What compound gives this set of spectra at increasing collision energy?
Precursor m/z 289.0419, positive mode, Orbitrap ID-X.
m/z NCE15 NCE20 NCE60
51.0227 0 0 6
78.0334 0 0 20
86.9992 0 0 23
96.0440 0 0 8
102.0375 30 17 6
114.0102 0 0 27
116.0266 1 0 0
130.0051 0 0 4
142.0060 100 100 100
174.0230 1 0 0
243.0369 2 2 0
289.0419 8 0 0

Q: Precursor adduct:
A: [M+H]+
Q: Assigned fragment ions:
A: 142.0060 C6H5ClNO+, 114.0102 C5H5ClN+, 102.0375 C4H8NS+, 78.0334 C5H4N+
Q: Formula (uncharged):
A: C11H13ClN2O3S
Q: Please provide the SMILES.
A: Cn1cc(Cl)cc1C(=O)NC1(C(=O)O)CCSC1
